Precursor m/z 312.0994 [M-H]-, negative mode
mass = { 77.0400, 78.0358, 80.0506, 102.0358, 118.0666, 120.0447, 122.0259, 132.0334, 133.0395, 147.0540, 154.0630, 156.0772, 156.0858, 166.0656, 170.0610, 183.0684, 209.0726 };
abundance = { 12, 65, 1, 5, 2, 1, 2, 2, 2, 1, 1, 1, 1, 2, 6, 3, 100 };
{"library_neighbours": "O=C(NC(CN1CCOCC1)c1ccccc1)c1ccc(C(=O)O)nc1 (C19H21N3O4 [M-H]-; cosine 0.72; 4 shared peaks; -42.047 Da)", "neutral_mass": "313.1063", "formula": "C16H15N3O4", "rdbe": "11", "smiles": "CC(NC(=O)c1ccc(C(=O)O)nc1)(C(N)=O)c1ccccc1", "instrument": "Bruker timsTOF Pro 2", "collision_energy": "60 eV", "ccs": "172.5"}
